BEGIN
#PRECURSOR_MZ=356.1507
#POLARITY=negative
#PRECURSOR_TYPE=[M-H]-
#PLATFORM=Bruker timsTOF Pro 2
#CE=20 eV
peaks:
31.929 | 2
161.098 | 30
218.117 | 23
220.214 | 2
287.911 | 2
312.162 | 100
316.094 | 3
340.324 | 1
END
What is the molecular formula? C20H23NO5
Can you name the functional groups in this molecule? carboxylic acid, amide, benzene ring, furan
Resolved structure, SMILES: Cc1oc(CN(C)C(=O)C2(c3ccccc3)CCOCC2)cc1C(=O)O
